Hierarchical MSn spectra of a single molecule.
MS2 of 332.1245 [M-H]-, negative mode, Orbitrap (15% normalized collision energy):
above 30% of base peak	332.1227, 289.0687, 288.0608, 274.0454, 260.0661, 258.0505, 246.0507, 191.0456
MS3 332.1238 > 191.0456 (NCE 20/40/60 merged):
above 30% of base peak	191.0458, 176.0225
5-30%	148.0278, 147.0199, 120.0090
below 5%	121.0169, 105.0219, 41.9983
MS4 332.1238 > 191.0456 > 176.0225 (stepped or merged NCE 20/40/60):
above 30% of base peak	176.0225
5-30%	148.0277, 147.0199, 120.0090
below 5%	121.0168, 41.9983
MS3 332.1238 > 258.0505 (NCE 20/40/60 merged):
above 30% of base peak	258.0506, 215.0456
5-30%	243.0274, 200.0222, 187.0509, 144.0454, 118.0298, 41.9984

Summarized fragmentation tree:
C16H18N3O5- -(C7H11NO2)-> C9H7N2O3- -(CH3)-> C8H4N2O3-
C16H18N3O5- -(C4H10O)-> C12H8N3O4-
1. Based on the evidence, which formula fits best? C16H19N3O5
2. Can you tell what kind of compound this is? Diazines / Pyrimidines and pyrimidine derivatives
3. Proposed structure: COC1=Cc2c(nc3n(c2=O)C(C)C(=O)NC3(O)C(C)C)OC=C1
